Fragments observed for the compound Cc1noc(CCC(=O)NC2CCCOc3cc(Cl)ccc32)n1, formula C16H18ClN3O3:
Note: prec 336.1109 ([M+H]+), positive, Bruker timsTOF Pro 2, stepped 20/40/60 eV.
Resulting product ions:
181.0426 [100] = C10H10ClO+
125.0162 [30] = C7H6Cl+
146.0734 [30]
145.0656 [14] = C10H9O+
141.0110 [9] = C7H6ClO+
131.0498 [7] = C9H7O+
139.0511 [6] = C6H7N2O2+
117.0708 [5] = C9H9+
